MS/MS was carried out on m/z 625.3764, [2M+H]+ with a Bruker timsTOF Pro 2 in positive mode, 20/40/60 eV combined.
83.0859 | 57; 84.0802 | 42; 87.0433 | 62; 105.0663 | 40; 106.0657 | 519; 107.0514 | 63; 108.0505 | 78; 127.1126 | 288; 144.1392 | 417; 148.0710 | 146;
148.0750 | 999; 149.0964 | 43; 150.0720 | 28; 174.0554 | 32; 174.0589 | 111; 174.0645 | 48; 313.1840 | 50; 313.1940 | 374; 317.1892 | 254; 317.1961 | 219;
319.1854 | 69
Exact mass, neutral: 312.1838. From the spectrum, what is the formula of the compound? C19H24N2O2. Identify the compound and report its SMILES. CCOCc1ccc(CNCc2ccc(NC(C)=O)cc2)cc1.
